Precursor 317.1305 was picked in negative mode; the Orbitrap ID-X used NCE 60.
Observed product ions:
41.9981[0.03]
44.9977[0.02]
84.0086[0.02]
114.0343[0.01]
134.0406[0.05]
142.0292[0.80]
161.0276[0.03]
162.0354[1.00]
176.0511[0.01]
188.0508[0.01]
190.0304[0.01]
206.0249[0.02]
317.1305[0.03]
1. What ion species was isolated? [M-H]-
2. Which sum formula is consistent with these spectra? C17H19FN2O3
3. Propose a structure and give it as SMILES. CCC1(C)COCCN1C(=O)c1cc(=O)[nH]c2ccc(F)cc12
